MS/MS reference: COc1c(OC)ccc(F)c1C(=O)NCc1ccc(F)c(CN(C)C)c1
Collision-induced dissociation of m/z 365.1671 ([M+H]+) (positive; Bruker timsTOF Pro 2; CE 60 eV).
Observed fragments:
major [above 30% of base peak]:
123.061,139.020,140.027,183.046
moderate [5-30%]:
77.039,97.045,103.055,138.012,168.022
minor [below 5%]:
83.030,95.030,109.045,110.017,167.014,202.059,231.061
